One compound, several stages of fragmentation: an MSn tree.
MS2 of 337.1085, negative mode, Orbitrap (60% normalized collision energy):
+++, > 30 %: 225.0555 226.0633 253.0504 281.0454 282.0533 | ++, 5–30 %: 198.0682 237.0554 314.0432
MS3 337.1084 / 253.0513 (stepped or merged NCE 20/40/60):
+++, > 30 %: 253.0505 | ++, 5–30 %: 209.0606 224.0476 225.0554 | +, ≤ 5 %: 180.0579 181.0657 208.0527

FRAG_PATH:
C20H17O5-, minus C5H8O gives C15H9O4-
adduct	[M-H]-
formula	C20H18O5
class	Phenylpropanoids and polyketides / Isoflavonoids
np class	Shikimates and Phenylpropanoids / Isoflavonoids
smiles	CC(C)=CCc1c(O)cc(O)c2c(=O)c(-c3ccc(O)cc3)coc12
name	Lupiwighteone
